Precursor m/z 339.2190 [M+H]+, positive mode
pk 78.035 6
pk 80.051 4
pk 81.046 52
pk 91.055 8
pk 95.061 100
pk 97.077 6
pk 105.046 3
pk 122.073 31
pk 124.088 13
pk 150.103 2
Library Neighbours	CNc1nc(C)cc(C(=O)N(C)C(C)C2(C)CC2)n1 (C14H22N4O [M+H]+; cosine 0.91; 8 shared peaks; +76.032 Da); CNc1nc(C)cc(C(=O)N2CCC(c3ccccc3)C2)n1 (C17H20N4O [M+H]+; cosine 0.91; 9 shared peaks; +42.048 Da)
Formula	C20H26N4O
Precursor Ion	C20H27N4O+
Diagnostic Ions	91.055 = benzyl/tropylium
Rdbe	10
Name	N,4-dimethyl-6-[4-(2-phenylethyl)piperidine-1-carbonyl]pyrimidin-2-amine
Smiles	CNc1nc(C)cc(C(=O)N2CCC(CCc3ccccc3)CC2)n1
Instrument	Bruker timsTOF Pro 2
Collision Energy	60 eV
Ccs	194.7
